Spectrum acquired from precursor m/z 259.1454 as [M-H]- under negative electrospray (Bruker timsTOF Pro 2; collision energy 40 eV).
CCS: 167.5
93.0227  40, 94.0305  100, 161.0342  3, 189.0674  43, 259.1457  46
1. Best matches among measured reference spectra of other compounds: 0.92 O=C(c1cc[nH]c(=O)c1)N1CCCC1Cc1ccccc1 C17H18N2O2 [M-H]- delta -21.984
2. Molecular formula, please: C15H20N2O2
3. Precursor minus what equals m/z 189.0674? C5H10
4. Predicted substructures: amide; pyridine; pyrrolidine
5. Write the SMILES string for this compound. O=C(c1cc(O)ccn1)N1CCCC1C1CCCC1
